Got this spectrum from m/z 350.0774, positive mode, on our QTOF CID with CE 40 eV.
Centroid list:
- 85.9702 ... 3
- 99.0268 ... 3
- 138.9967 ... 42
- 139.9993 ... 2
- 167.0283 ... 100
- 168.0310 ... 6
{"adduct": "[M+H]+", "formula": "C16H13F2N3O2S", "smiles": "C(=O)(C(=O)Nc1nc(C2CC2)cs1)N1CCc2c(F)cc(F)cc21"}
